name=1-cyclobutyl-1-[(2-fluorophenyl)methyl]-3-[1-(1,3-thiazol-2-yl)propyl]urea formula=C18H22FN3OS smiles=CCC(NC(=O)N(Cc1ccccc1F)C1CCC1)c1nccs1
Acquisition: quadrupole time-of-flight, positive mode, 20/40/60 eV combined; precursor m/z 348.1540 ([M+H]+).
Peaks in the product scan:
m/z=83.0295, I=6
m/z=98.0062, I=12
m/z=109.0453, I=100
m/z=126.0377, I=83
m/z=169.0436, I=42
m/z=171.0399, I=3
m/z=180.1189, I=70
CCS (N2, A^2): 178.2
